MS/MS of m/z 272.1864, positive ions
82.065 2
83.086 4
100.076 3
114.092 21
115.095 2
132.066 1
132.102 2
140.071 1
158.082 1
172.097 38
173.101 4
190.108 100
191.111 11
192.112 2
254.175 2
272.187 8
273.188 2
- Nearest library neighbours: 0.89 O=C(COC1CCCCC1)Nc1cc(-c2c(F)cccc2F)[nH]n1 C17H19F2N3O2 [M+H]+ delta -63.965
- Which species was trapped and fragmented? [M+H]+
- Suggest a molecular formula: C14H25NO4
- What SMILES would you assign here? COC1CC(CO)N(C(=O)COC2CCCCC2)C1
- Instrument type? Bruker timsTOF Pro 2
- CE: 20 eV
- Collision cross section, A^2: 166.8
